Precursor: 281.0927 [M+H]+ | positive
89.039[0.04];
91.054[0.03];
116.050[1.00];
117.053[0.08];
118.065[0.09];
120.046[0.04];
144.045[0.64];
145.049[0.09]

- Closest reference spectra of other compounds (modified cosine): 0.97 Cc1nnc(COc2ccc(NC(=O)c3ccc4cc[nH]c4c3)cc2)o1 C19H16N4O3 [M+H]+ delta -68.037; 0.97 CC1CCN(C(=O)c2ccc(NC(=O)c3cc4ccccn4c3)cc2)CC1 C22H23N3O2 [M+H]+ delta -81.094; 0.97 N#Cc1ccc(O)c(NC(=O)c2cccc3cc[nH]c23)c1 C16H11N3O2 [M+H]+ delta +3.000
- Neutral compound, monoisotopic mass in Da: 280.0848
- Elemental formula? C16H12N2O3
- What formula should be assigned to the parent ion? C16H13N2O3+
- In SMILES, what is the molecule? O=C(O)c1ccc(NC(=O)c2cccc3cc[nH]c23)cc1
- Can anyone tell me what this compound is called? 4-(1H-indole-7-amido)benzoic acid
- Instrument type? Bruker timsTOF Pro 2
- Collision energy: 40 eV
- Collision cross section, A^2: 166.7
